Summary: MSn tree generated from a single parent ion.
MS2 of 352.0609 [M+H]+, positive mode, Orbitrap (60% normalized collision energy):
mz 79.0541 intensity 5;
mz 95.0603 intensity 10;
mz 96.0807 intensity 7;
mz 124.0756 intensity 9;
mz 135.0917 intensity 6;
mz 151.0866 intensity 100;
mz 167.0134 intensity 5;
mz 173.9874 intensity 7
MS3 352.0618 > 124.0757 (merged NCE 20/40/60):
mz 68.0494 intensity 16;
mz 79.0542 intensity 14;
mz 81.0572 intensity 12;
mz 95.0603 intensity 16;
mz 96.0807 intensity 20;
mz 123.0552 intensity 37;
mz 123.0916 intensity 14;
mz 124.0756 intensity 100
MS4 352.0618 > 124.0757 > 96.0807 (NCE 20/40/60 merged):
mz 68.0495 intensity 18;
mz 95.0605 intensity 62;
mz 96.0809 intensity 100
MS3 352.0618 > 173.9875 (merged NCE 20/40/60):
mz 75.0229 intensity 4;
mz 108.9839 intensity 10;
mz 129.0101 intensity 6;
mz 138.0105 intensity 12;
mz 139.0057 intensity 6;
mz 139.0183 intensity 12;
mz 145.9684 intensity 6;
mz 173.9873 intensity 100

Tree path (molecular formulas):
C16H16Cl2N3O2+ -(C9H10N2O2)-> C7H6Cl2N+
formula: C16H15Cl2N3O2
smiles: O=C(Cn1cnc2c(c1=O)CCCC2)Nc1ccc(Cl)c(Cl)c1
